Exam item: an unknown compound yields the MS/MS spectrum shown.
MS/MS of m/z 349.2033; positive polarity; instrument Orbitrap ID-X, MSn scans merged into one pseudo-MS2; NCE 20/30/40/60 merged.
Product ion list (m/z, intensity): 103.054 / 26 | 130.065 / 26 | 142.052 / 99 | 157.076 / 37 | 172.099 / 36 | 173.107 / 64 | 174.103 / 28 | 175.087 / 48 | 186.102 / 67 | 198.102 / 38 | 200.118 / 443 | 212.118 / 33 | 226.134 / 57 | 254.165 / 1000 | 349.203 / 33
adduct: [M+H]+
formula: C21H24N4O
smiles: Cc1cc(C)c2ccc(N3CCCC(COc4ccncc4)C3)nc2n1
name: 2,4-dimethyl-7-{3-[(pyridin-4-yloxy)methyl]piperidin-1-yl}-1,8-naphthyridine
